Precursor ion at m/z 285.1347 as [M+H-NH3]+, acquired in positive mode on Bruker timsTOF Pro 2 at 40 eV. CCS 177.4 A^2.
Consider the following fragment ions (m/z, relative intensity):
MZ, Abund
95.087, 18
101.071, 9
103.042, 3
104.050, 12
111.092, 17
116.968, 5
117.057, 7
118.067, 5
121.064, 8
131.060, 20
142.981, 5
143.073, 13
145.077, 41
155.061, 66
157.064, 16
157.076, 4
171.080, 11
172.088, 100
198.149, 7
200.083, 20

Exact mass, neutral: 301.1539. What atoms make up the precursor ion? C15H17N4O2+. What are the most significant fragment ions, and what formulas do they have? 172.088 C10H10N3+, 155.061 C10H7N2+, 145.077 C9H9N2+. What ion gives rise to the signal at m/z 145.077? C9H9N2+. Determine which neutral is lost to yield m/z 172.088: C5H7NO2. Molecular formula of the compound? C15H19N5O2. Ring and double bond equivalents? 9. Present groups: amide; aniline nitrogen; benzene ring; pyrazole. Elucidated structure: CN(CCC(N)=O)C(=O)c1cccc(Nc2cnn(C)c2)c1. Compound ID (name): 3-(N-methyl-1-{3-[(1-methyl-1H-pyrazol-4-yl)amino]phenyl}formamido)propanamide.
